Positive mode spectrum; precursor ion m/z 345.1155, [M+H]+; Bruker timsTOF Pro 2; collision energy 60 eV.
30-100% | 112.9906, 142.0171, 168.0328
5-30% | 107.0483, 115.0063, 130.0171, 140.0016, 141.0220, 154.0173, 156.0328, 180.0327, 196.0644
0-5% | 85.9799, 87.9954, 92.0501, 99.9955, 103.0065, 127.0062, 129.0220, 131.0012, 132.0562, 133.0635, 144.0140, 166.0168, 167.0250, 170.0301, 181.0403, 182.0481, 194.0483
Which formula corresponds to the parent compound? C14H21ClN4O2S. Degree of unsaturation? 6. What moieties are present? aniline nitrogen, sulfonamide, piperidine, pyrimidine, aryl chloride. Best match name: 5-chloro-2-[4-(piperidine-1-sulfonyl)piperidin-1-yl]pyrimidine. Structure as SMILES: O=S(=O)(C1CCN(c2ncc(Cl)cn2)CC1)N1CCCCC1.
